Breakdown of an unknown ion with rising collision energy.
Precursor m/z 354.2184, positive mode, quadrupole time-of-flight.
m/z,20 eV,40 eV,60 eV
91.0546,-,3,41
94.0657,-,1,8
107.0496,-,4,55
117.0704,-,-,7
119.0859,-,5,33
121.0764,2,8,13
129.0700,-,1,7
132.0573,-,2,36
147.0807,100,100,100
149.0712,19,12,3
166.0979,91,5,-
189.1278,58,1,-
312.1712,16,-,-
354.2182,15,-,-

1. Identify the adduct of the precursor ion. [M+H]+
2. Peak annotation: 312.1712 C18H22N3O2+; 189.1278 C13H17O+; 166.0979 C8H12N3O+; 149.0712 C8H9N2O+; 147.0807 C10H11O+; 132.0573 C7H6N3+; 121.0764 C7H9N2+; 119.0859 C9H11+
3. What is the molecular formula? C21H27N3O2
4. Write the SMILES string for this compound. n1cc(C2CC2C(=O)NC2CCCc3ccc(OC(C)C)cc32)cn1C
